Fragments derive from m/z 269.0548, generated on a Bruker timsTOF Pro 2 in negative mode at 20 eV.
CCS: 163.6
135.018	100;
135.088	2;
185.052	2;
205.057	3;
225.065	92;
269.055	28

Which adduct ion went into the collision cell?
[M-H]-
Uncharged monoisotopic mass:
270.0616
What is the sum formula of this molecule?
C12H9F3N2O2
Record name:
4-{[3-(trifluoromethyl)-1H-pyrazol-1-yl]methyl}benzoic acid
SMILES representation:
O=C(O)c1ccc(Cn2ccc(C(F)(F)F)n2)cc1
